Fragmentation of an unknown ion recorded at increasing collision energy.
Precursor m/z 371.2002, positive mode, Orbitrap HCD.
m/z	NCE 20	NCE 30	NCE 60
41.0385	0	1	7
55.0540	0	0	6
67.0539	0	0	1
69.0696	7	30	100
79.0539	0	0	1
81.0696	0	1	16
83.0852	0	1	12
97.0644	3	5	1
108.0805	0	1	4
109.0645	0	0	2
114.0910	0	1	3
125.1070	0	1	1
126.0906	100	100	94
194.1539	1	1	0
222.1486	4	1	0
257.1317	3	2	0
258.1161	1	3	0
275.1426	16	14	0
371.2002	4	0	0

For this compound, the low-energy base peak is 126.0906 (C7H12NO+) and the high-energy base peak is 69.0696 (C5H9+).
- Which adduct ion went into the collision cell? [M+H]+
- Which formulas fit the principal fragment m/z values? 275.1426 C12H23N2O3S+, 126.0906 C7H12NO+, 83.0852 C6H11+, 81.0696 C6H9+, 69.0696 C5H9+
- Assigned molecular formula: C18H30N2O4S
- Elucidated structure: O=C(NC1CCC(C(=O)NS(=O)(=O)CC2CCC2)CC1)C1CCCC1
